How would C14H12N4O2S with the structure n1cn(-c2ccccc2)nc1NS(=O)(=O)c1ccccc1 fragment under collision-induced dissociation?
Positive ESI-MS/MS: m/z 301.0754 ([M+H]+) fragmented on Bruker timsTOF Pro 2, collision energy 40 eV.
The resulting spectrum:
160.0751[1.00]|91.0420[0.60]|133.0638[0.55]|77.0388[0.34] C6H5+|
235.0984[0.24]|118.0531[0.19]|104.0498[0.13]|105.0574[0.11]
Collision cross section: 168.8
